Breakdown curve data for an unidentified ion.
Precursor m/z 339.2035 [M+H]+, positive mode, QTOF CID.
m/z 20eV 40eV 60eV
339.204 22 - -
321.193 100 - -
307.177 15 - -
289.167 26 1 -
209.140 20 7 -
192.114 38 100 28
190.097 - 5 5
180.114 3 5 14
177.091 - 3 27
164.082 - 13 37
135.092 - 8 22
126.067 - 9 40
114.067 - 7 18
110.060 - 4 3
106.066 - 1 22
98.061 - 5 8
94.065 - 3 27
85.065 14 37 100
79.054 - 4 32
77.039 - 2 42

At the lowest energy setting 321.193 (C16H25N4O3+) is the base peak; at the highest, 85.065 (C5H9O+) is.
Formula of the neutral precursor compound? C16H26N4O4. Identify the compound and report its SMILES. COC1(C(=O)NCC2CC(c3nn(C)c(=O)n3C)CC2O)CCC1.
